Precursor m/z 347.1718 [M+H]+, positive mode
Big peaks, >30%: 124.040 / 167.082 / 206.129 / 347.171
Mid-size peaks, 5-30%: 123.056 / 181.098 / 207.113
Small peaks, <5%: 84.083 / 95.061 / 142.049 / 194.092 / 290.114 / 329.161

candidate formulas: C17H22N4O4 (+1.2 ppm), C10H19FN10O3 (+5.7 ppm), C20H24ClFN2 (+9.6 ppm); 54 CHNOPSFCl formulas within 10 ppm
formula: C17H22N4O4
precursor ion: C17H23N4O4+
smiles: CCc1ocnc1C(=O)N1CCN(C(=O)c2ncoc2CC)C(C)C1
name: 1,4-bis(5-ethyl-1,3-oxazole-4-carbonyl)-2-methylpiperazine
instrument: Bruker timsTOF Pro 2
collision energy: stepped 20/40/60 eV
ccs: 175.8
